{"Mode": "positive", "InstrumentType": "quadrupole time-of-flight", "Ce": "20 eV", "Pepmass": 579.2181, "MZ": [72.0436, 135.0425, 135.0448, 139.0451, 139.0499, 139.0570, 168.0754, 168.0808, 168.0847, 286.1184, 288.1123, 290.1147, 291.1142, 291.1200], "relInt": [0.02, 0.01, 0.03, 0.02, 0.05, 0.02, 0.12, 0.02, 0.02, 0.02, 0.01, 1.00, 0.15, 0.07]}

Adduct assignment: [2M+H]+. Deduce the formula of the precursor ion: C28H31N6O8+. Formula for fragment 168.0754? C7H10N3O2+. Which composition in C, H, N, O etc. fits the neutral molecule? C14H15N3O4. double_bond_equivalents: 9. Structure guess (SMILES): Cc1cc(CNC(=O)NCc2ccc3c(c2)OCO3)on1.
